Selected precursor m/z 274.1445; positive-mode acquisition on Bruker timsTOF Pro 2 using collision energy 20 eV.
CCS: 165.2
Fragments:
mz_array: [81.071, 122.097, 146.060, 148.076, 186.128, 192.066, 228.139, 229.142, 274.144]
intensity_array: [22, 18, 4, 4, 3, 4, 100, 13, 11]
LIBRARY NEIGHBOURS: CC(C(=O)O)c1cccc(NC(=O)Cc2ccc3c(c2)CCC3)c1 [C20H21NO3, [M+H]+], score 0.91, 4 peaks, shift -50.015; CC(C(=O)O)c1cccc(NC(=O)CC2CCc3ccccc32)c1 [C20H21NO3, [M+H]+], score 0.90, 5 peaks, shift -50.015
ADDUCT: [M+H]+
NEUTRAL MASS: 273.1365
FORMULA: C16H19NO3
SMILES: CC(C(=O)O)c1cccc(NC(=O)CC2C=CCC2)c1
NAME: 2-{3-[2-(cyclopent-2-en-1-yl)acetamido]phenyl}propanoic acid
